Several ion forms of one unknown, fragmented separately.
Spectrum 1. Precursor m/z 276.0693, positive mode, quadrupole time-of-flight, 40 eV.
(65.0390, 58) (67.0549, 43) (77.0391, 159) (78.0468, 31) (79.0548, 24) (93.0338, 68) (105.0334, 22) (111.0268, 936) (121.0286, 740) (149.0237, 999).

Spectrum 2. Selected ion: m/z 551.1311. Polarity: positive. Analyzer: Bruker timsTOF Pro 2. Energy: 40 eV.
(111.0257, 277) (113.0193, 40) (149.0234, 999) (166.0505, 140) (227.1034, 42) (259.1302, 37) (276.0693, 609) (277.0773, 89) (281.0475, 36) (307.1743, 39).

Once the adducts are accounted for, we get 275.0620 from 276.0693 as [M+H]+, 275.0619 from 551.1311 as [2M+H]+.
Predicted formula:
C14H13NO3S
Annotated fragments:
from the [2M+H]+ precursor, 276.0693 C14H14NO3S+; 166.0505 C8H8NO3+; 149.0234 C8H5O3+; 111.0257 C6H7S+
Any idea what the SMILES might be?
C(Cc1ccsc1)NC(=O)c1cccc(C(=O)O)c1
Which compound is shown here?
3-{[2-(thiophen-3-yl)ethyl]carbamoyl}benzoic acid
